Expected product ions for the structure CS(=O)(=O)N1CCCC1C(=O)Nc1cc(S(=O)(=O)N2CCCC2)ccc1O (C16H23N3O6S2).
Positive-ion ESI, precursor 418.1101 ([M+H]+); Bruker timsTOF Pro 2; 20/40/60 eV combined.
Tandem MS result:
- s (> 30 %): 148.043
- m (5–30 %): 418.111; 70.066; 150.040
- w (≤ 5 %): 347.037; 135.032; 205.098
CCS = 187.7
